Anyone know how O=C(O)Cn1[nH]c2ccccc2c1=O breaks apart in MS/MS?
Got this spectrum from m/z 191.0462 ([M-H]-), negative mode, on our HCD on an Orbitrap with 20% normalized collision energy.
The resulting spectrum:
ms2:
  147.056: 100
  191.046: 18
  132.032: 15
  145.040: 12
  119.050: 6
  41.998: 3
